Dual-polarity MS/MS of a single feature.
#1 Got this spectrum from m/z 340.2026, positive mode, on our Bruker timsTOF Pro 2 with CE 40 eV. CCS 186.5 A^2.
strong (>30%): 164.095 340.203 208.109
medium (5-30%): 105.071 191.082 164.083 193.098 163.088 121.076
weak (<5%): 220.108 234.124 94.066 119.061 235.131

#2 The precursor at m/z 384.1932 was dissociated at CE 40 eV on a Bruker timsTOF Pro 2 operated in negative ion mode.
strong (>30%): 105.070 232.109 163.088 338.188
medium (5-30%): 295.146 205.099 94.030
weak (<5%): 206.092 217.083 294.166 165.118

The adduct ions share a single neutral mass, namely 339.1953 from 340.2026 as [M+H]+, 339.1950 from 384.1932 as [M+HCOO]-.
Candidate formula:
C20H25N3O2
Identify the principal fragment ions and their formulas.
from the [M+H]+ precursor, 208.109 C10H14N3O2+; 191.082 C10H11N2O2+; 164.095 C9H12N2O+; 164.083 C8H10N3O+; 105.071 C8H9+
2D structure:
Cc1ccccc1CC(C)NC(=O)c1cncc(N2CCOCC2)c1
